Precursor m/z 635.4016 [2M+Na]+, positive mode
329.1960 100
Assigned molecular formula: C16H26N4O2. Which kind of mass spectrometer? Bruker timsTOF Pro 2. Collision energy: 40 eV. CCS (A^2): 281.6.
